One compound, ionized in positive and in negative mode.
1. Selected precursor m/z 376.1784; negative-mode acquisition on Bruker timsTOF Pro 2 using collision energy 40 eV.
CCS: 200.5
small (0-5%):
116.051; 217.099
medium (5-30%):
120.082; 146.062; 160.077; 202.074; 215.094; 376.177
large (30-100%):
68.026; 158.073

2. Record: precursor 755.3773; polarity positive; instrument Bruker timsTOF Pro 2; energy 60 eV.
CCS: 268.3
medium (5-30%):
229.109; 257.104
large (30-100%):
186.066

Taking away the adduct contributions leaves 377.1857 from 376.1784 as [M-H]-; 377.1850 from 755.3773 as [2M+H]+.
Composition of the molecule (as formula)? C21H23N5O2. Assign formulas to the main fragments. from the [2M+H]+ precursor, 257.104 C13H13N4O2+; 229.109 C12H13N4O+; 186.066 C10H8N3O+. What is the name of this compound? N-(2,3-dimethylphenyl)-2-(N-methyl-1-{4-[(1H-1,2,4-triazol-1-yl)methyl]phenyl}formamido)acetamide. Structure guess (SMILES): Cc1cccc(NC(=O)CN(C)C(=O)c2ccc(Cn3cncn3)cc2)c1C.
